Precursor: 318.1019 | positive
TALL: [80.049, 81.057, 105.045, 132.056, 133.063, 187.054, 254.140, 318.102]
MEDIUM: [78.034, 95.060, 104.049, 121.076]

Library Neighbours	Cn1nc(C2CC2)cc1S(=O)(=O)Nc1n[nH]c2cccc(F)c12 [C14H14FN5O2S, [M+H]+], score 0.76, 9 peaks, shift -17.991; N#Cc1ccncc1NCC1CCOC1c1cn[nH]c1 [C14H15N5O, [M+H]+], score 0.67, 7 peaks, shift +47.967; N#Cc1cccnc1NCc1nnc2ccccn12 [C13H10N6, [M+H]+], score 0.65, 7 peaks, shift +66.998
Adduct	[M+H]+
Formula	C14H15N5O2S
Smiles	Cn1nc(C2CC2)cc1S(=O)(=O)Nc1cccc2[nH]ncc12
Name	3-cyclopropyl-N-(1H-indazol-4-yl)-1-methyl-1H-pyrazole-5-sulfonamide
Instrument	Orbitrap ID-X, MSn scans merged into one pseudo-MS2
Collision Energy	NCE 20/30/40/60 merged
